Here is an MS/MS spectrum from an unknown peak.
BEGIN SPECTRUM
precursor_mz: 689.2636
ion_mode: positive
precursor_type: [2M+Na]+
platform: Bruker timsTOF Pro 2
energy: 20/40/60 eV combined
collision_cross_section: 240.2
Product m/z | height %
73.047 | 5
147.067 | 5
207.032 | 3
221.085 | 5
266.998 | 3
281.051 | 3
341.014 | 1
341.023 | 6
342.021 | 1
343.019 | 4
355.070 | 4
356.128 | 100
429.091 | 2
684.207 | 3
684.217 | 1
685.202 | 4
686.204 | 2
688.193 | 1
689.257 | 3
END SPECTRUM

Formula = C18H20FNO4
Groups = carboxylic acid, amide, benzene ring, aryl fluoride
Smiles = O=C(O)C12CCC(C(=O)N3CCOc4cccc(F)c4C3)(CC1)C2
